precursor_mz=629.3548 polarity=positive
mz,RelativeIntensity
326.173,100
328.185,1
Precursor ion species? [2M+Na]+. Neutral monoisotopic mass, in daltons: 303.1834. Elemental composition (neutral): C18H25NO3. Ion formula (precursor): C36H50N2NaO6+. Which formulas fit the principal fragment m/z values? 326.173 C18H25NNaO3+. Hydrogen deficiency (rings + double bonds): 7. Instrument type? Bruker timsTOF Pro 2. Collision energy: 40 eV. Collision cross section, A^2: 262.5.
